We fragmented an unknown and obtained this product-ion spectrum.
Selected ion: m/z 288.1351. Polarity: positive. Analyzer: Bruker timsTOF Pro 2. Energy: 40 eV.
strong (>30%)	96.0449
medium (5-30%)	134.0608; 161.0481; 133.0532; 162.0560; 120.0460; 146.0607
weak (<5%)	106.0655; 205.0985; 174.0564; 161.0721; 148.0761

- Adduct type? [M+H]+
- Neutral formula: C15H17N3O3
- In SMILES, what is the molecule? CNC(=O)C1CN(Cc2cnc(C)o2)c2ccccc2O1
- What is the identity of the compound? N-methyl-4-[(2-methyl-1,3-oxazol-5-yl)methyl]-3,4-dihydro-2H-1,4-benzoxazine-2-carboxamide
